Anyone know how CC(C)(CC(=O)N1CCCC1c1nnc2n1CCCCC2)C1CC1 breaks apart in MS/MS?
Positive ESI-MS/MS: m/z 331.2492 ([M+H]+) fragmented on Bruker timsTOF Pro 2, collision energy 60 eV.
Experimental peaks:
70.066 11 C4H8N+
82.041 3 C3H4N3+
83.048 9 C5H7O+
96.056 28 C4H6N3+
110.072 2 C5H8N3+
134.072 3 C7H8N3+
138.104 100 C7H12N3+
190.135 3 C11H16N3+
Collision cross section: 183.0
